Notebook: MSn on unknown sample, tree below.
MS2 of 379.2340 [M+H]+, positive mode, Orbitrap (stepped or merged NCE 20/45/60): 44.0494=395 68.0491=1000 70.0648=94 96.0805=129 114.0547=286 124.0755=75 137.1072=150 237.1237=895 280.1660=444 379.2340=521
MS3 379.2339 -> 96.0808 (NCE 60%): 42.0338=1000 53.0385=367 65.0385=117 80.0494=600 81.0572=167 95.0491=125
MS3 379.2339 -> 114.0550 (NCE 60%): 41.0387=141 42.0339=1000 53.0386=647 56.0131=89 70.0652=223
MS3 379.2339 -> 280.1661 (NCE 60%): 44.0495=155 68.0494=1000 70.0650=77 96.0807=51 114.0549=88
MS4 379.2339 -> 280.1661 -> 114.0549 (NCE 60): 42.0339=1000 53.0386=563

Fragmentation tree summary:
C19H31N4O4+ -(C13H21N3O4)-> C6H10N+
C19H31N4O4+ -(C14H23N3O2)-> C5H8NO2+
C19H31N4O4+ -(C5H9NO)-> C14H22N3O3+ -(C9H14N2O)-> C5H8NO2+
- Which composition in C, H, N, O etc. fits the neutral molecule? C19H30N4O4
- What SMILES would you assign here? CCC(=O)N1CC2OC(=O)N(C3CCN(CC(=O)N(C)C4CC4)CC3)C2C1
